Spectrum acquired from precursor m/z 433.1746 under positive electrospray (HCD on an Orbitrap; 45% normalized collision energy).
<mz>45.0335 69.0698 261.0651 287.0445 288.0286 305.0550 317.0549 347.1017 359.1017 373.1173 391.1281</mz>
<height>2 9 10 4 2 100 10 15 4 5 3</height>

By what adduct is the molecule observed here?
[M+H]+
Molecule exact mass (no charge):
432.1677
Annotated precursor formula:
C20H26ClN6O3+
Which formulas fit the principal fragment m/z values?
347.1017 C15H16ClN6O2+, 317.0549 C13H10ClN6O2+, 305.0550 C12H10ClN6O2+
Formula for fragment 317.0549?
C13H10ClN6O2+
Which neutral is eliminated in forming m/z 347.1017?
C5H10O
Molecular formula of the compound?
C20H25ClN6O3
Sum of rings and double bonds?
11
Assigned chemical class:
Organoheterocyclic compounds > Imidazopyrimidines > Purines and purine derivatives
Functional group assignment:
carboxylic acid; alcohol; aniline nitrogen; benzene ring; imidazole; pyrimidine; aryl chloride
Please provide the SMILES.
CC(C)C(CO)Nc1nc(Nc2ccc(C(=O)O)c(Cl)c2)c2ncn(C(C)C)c2n1
Compound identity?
Purvalanol B
